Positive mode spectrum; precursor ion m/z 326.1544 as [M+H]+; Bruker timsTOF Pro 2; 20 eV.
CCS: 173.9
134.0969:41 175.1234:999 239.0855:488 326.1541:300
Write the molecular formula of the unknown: C15H23N3O3S. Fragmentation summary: 239.0855 C11H15N2O2S+, 175.1234 C11H15N2+, 134.0969 C9H12N+. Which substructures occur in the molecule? aniline nitrogen; sulfonamide; benzene ring; piperazine; morpholine. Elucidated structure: Cc1cccc(N2CCN(S(=O)(=O)N3CCOCC3)CC2)c1.
